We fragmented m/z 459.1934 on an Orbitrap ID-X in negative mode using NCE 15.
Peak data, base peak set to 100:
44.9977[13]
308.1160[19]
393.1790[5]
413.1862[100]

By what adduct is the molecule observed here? [M+HCOO]-
Characteristic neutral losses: CH2O2 (formic acid from the adduct) to 413.1862
Give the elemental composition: C23H27FN2O4
Candidate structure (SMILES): CC(=O)Nc1c(F)cc(C(=O)NC2CCC(O)CC2)cc1OC(C)c1ccccc1
